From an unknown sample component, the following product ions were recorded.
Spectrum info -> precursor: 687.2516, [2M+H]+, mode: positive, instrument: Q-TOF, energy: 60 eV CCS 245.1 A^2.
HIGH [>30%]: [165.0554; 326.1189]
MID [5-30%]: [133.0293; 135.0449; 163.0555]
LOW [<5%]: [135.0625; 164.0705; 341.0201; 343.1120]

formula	C19H18FNO4
smiles	COc1ccc(CNC(=O)C2CC2c2cccc(F)c2)cc1C(=O)O
name	5-({[2-(3-fluorophenyl)cyclopropyl]formamido}methyl)-2-methoxybenzoic acid
